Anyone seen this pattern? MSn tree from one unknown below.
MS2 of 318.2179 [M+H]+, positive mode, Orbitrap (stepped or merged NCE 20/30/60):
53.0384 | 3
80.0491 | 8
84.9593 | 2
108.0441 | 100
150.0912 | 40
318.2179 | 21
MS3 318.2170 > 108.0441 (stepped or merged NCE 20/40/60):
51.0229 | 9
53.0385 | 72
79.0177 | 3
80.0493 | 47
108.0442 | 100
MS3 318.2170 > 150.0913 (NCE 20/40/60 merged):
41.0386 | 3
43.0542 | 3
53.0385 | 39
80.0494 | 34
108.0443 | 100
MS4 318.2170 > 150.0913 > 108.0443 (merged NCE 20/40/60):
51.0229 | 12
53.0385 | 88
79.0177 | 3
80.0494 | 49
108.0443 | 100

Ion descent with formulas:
C18H28N3O2+ -(C12H22N2O)-> C6H6NO+
C18H28N3O2+ -(C9H16N2O)-> C9H12NO+ -(C3H6)-> C6H6NO+
1. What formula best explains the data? C18H27N3O2
2. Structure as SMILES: CCCOc1ccc(CN2CCC(NC(=O)C3CCC3)C2)cn1
3. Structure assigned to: N-{1-[(6-PROPOXYPYRIDIN-3-YL)METHYL]PYRROLIDIN-3-YL}CYCLOBUTANECARBOXAMIDE
